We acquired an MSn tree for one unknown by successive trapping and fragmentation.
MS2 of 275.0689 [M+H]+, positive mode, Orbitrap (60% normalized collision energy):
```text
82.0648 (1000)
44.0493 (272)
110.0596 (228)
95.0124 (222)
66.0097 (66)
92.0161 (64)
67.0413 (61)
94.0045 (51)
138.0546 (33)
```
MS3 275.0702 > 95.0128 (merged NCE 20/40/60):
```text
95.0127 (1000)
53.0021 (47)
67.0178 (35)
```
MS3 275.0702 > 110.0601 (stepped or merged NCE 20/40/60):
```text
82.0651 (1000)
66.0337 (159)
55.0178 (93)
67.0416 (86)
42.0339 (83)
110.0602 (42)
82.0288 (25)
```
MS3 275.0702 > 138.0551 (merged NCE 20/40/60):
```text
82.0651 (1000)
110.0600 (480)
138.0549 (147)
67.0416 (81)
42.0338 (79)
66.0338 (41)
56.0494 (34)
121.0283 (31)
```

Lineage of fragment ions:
C10H15N2O5S+ -(C5H12N2O3S)-> C5H3O2+
C10H15N2O5S+ -(C4H7NO4S)-> C6H8NO+
C10H15N2O5S+ -(C3H7NO3S)-> C7H8NO2+
FORMULA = C10H14N2O5S
SMILES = CN(C)S(=O)(=O)c1ccc(C(=O)N2CC(O)C2)o1
